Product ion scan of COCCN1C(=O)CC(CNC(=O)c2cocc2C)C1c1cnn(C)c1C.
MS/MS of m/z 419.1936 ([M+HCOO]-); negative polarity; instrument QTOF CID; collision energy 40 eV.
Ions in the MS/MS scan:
s above 30% of base peak:
81.0334 [C5H5O-], 124.0403 [C6H6NO2-], 272.1407 [C15H18N3O2-], 324.1397, 373.1870 [C19H25N4O4-]
m 5-30%:
135.0923 [C8H11N2-], 162.1041 [C9H12N3-], 190.0968 [C10H12N3O-], 236.1402 [C12H18N3O2-], 248.1411 [C13H18N3O2-]
w below 5%:
147.0923 [C9H11N2-], 341.1604 [C18H21N4O3-]
Collision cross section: 196.1
